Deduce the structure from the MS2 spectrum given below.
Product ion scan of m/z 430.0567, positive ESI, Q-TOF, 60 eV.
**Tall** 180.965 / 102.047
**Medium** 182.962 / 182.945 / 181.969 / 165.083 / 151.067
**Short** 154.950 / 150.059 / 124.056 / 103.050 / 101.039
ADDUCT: [M+H]+
FRAGMENTS: 165.083 C9H10FN2+; 151.067 C8H8FN2+; 150.059 C8H7FN2+
FORMULA: C20H17BrFN3O2
GROUPS: lactam; aniline nitrogen; benzene ring; aryl fluoride; aryl bromide
SMILES: CN1C(=O)CCN(Cc2ncc(-c3ccccc3Br)o2)c2ccc(F)cc21
NAME: 5-{[5-(2-bromophenyl)-1,3-oxazol-2-yl]methyl}-8-fluoro-1-methyl-2,3,4,5-tetrahydro-1H-1,5-benzodiazepin-2-one
